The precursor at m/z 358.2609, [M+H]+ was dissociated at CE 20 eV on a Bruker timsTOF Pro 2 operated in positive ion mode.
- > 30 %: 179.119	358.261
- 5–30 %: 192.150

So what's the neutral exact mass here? 357.2529. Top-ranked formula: C20H31N5O. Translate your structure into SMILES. c1(C)cc(OC)cc(CN(C)CC2CCCN(C)C2c2ccnn2C)n1.
